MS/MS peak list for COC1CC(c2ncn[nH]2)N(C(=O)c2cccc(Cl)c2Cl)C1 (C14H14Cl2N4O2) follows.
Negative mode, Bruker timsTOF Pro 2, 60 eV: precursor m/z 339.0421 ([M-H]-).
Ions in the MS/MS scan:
strong (>30%): 118.040 [C6H4N3-] 106.039 91.030 [C5H3N2-]
medium (5-30%): 108.056 [C5H6N3-] 106.042 94.040 [C4H4N3-]
Collision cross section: 173.4
